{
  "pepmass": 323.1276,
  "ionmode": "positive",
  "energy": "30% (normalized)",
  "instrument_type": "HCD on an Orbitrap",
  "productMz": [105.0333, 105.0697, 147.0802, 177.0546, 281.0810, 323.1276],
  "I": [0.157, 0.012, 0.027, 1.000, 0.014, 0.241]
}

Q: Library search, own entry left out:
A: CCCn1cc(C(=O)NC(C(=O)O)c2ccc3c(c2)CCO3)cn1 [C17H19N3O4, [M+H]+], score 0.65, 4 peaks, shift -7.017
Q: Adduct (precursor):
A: [M+H]+
Q: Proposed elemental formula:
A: C20H18O4
Q: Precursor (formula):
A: C20H19O4+
Q: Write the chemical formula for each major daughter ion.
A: 177.0546 C10H9O3+; 105.0333 C7H5O+
Q: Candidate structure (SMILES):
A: CCC(Oc1ccc2c(C)cc(=O)oc2c1)C(=O)c1ccccc1
